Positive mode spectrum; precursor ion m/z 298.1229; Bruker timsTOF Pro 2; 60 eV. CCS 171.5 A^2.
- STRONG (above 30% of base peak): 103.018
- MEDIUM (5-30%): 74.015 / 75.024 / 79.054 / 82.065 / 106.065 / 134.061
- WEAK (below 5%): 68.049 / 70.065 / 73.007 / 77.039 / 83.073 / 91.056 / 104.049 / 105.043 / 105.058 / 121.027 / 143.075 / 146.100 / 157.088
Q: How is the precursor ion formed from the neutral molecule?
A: [M+H]+
Q: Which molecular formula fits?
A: C13H19N3O3S
Q: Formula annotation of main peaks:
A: 106.065 C7H8N+, 103.018 C7H3O+, 82.065 C5H8N+, 75.024 C6H3+, 74.015 C6H2+
Q: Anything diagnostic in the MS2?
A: 77.039 = phenyl
Q: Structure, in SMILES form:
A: CNC(=O)c1ccc(S(=O)(=O)N2CCC(CN)C2)cc1
